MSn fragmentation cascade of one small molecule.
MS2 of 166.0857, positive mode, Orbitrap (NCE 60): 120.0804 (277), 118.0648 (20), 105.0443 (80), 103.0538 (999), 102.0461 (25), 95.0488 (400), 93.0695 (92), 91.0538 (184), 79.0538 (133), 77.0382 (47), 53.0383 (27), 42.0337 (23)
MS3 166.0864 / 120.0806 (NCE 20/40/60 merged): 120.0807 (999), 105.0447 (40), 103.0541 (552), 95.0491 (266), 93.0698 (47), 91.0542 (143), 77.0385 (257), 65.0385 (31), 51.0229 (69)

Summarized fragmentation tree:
C9H12NO2+, minus CH2O2 gives C8H10N+
Q: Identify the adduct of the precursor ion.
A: [M+H]+
Q: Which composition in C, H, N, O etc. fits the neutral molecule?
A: C9H11NO2
Q: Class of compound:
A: Carboxylic acids and derivatives / Amino acids, peptides, and analogues
Q: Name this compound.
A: L-phenylalanine
Q: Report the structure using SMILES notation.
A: NC(Cc1ccccc1)C(=O)O
